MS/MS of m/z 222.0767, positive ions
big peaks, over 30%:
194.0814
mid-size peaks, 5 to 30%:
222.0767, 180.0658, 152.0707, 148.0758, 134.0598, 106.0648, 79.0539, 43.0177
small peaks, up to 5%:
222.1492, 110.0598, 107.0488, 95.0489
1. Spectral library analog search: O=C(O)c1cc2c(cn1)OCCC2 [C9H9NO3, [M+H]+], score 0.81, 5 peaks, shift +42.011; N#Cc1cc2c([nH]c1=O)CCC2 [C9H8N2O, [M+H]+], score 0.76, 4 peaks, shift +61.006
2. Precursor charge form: [M+H-H2O]+
3. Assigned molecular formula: C11H13NO5
4. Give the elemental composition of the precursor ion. C11H12NO4+
5. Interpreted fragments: 194.0814 C10H12NO3+, 134.0598 C8H8NO+, 106.0648 C7H8N+
6. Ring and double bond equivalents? 6
7. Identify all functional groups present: carboxylic acid; ketone
8. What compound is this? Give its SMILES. c1(C(C)=O)[nH]cc(CCC(=O)O)c1CC(=O)O
9. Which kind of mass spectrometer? Orbitrap ID-X
10. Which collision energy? NCE 15/20/60 merged
